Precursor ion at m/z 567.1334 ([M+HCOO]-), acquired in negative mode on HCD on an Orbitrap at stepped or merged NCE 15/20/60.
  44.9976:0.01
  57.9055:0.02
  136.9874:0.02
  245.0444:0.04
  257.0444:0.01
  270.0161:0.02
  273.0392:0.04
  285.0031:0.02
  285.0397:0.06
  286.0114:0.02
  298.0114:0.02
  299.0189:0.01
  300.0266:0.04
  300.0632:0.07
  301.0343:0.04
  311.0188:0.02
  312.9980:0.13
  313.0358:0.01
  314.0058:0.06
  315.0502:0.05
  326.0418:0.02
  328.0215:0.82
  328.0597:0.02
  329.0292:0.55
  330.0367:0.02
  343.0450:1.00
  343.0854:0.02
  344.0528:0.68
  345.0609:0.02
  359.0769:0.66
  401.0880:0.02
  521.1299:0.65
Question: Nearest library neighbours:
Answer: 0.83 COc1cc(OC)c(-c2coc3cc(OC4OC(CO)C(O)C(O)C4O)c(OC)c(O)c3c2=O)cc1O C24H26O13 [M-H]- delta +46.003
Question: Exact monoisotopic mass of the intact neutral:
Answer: 522.1373
Question: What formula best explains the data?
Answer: C24H26O13
Question: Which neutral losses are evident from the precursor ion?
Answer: CH2O2 (formic acid from the adduct) to 521.1299
Question: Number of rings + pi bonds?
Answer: 12
Question: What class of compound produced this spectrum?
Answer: Phenylpropanoids and polyketides / Isoflavonoids
Question: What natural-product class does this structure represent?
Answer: Shikimates and Phenylpropanoids > Isoflavonoids
Question: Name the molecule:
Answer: Iridin
Question: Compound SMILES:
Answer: COc1cc(-c2coc3cc(OC4OC(CO)C(O)C(O)C4O)c(OC)c(O)c3c2=O)cc(O)c1OC
Question: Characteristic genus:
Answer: Iris
